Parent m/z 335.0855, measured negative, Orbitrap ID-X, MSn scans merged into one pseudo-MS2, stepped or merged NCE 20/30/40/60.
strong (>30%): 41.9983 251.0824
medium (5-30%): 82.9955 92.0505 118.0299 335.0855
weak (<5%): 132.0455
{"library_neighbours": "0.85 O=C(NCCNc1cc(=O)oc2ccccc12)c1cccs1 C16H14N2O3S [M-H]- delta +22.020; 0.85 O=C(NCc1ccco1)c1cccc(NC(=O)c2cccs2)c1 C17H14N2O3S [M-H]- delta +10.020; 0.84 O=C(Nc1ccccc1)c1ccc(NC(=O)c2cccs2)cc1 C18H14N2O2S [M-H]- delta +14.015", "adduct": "[M-H]-", "candidate_formulas": "C19H16N2O2S (-1.4 ppm), C9H22FN2O6PS (+2.2 ppm), C11H18ClFN6OS (-2.3 ppm), C12H19ClFN4O2P (+2.9 ppm); 45 CHNOPSFCl formulas within 5 ppm", "formula": "C19H16N2O2S", "precursor_ion": "C19H15N2O2S-", "fragments": "251.0824 C15H11N2O2-, 118.0299 C7H4NO-, 92.0505 C6H6N-, 82.9955 C4H3S-, 41.9983 CNO-", "groups": "amide, benzene ring, thiophene", "smiles": "Cc1cccc(NC(=O)c2cccc(NC(=O)c3cccs3)c2)c1"}
